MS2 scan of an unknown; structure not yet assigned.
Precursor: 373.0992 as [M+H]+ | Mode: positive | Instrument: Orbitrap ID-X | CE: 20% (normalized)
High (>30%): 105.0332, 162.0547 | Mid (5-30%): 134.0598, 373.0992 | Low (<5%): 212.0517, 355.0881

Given [M+H]+, one obtains M = 373.0992 - 1.0073 = 372.0919 Da.
formula_candidates=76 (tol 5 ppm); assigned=C19H14F2N2O4; error=-0.6 ppm; rdbe=13
Product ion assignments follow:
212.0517 C10H8F2NO2+, loss of C9H7NO2
162.0547 C9H8NO2+, loss of C10H7F2NO2
134.0598 C8H8NO+, loss of C11H7F2NO3
105.0332 C7H5O+, loss of C12H10F2N2O3; benzoyl
Solution: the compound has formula C19H14F2N2O4 and SMILES O=C(CNC(=O)c1ccccc1)OCc1cc(-c2ccc(F)cc2F)on1.
